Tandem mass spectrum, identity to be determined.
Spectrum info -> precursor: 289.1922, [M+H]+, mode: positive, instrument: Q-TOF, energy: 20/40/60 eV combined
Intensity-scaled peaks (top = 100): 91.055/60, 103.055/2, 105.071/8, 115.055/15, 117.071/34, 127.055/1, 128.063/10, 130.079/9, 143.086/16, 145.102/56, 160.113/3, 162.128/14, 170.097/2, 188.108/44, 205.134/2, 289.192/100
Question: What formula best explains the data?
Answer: C17H24N2O2
Question: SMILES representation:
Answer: O=C(NCC1CCCO1)N1CCC(Cc2ccccc2)C1
